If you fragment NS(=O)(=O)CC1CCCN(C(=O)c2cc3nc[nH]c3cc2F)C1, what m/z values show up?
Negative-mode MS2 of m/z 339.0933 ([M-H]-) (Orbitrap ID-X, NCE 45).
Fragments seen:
61.970 [0.22] NOS-
63.962 [0.06] O2S-
78.973 [0.13] HNO2S-
79.981 [1.00] H2NO2S-
134.028 [0.03] C4H8NO2S-
135.036 [0.12] C7H4FN2-
170.035 [0.06] C9H4N3O-
177.070 [0.08] C6H13N2O2S-
178.041 [0.06]
185.058 [0.02] C10H7N3O-
190.042 [0.05]
204.057 [0.11]
238.098 [0.04] C14H12N3O-
246.104 [0.06] C13H13FN3O-
258.104 [0.56] C14H13FN3O-
273.115 [0.03]
274.099 [0.34]
275.131 [0.08]
276.114 [0.05]
339.093 [0.26] C14H16FN4O3S-
